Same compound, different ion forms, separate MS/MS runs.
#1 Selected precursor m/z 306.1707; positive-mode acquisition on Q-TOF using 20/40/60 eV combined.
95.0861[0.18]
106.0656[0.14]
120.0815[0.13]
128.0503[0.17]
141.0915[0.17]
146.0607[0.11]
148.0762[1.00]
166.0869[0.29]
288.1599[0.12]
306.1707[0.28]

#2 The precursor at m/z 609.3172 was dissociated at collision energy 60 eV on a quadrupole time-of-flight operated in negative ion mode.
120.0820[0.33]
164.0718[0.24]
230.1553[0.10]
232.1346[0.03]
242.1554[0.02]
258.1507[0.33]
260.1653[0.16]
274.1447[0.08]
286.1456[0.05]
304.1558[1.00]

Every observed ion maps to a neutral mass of 305.1634 from 306.1707 as [M+H]+, 305.1622 from 609.3172 as [2M-H]-.
1. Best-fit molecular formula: C17H23NO4
2. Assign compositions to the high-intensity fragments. from the [2M-H]- precursor, 304.1558 C17H22NO4-; 260.1653 C16H22NO2-; 258.1507 C16H20NO2-; 164.0718 C9H10NO2-; 120.0820 C8H10N-
3. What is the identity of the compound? 3-{3-[2-(propan-2-yl)oxolane-3-amido]phenyl}propanoic acid
4. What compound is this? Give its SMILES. CC(C)C1OCCC1C(=O)Nc1cccc(CCC(=O)O)c1
